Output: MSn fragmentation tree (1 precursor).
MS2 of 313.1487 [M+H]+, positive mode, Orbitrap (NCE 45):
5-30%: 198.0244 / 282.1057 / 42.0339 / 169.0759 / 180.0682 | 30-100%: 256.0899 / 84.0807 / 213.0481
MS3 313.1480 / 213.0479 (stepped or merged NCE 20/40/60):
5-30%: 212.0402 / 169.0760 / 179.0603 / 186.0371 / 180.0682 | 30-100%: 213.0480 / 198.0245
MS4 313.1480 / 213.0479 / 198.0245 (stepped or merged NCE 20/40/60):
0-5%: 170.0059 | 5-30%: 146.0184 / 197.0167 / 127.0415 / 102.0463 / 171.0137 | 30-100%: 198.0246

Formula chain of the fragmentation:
C17H21N4S+, minus C5H12N2 gives C12H9N2S+, minus CH3 gives C11H6N2S+
1. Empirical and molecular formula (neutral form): C17H20N4S
2. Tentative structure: Cc1cc2c(s1)Nc1ccccc1N=C2N1CCN(C)CC1
3. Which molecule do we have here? olanzapine
